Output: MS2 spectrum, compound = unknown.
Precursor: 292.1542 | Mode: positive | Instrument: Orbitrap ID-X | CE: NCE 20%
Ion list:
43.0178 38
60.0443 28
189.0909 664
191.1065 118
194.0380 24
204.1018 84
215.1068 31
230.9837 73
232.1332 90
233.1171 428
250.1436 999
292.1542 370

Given [M+H]+, one obtains M = 292.1542 - 1.0073 = 291.1469 Da.
With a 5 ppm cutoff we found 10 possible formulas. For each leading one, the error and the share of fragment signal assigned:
C16H21NO4 -0.5 ppm, 96%
C10H22N5O3P +3.1 ppm, 96%
C9H18FN7O3 +4.8 ppm, 96%
Rather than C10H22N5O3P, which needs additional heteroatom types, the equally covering C16H21NO4 is selected (-0.5 ppm, RDBE 7).
Proposed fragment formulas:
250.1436 C14H20NO3+, loss of ketene (C2H2O)
233.1171 C14H17O3+, loss of C2H5NO
232.1332 C14H18NO2+, loss of C2H4O2
191.1065 C12H15O2+, loss of C4H7NO2
189.0909 C12H13O2+, loss of C4H9NO2
Candidate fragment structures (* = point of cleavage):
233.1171 *C1(C(C)=O)CCc2c(OC)ccc(OC)c2C1
232.1332 *c1ccc(*)c2c1CCC(NC(C)=O)(C(C)=O)C2
191.1065 *C1(*)CCc2c(OC)ccc(OC)c2C1
189.0909 *C1(*)CCc2c(OC)ccc(OC)c2C1
The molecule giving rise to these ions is c1cc(OC)c2c(c1OC)CC(NC(C)=O)(C(C)=O)CC2 (C16H21NO4).
WARNING: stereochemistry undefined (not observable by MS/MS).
